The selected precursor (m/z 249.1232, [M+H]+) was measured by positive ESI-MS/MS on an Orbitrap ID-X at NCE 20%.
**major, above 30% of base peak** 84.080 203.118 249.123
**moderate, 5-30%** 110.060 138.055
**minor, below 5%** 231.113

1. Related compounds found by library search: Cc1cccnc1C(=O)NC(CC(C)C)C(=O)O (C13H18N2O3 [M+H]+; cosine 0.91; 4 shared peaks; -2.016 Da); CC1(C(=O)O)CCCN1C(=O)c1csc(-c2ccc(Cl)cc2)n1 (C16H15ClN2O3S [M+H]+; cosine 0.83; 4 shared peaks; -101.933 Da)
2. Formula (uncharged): C13H16N2O3
3. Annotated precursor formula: C13H17N2O3+
4. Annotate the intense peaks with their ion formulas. 203.118 C12H15N2O+; 138.055 C7H8NO2+; 110.060 C6H8NO+; 84.080 C5H10N+
5. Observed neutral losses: CH2O2 (formic acid (or H2O + CO)) to 203.118
6. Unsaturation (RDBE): 7
7. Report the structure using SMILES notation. Cc1cccc(C(=O)N2CCCCC2C(=O)O)n1
